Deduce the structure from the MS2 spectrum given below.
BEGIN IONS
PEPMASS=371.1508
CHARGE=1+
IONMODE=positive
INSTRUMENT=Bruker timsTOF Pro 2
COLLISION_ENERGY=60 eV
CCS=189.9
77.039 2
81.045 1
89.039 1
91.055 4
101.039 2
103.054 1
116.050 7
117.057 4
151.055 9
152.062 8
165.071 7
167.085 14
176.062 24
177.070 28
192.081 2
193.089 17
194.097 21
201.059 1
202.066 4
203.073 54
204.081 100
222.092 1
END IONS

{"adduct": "[M+H]+", "neutral_mass": "370.1430", "formula": "C22H18N4O2", "groups": "amide; benzene ring; pyrazole", "smiles": "C(=O)(c1cc(Cn2cccn2)on1)N1CC(c2ccccc2)c2ccccc21"}
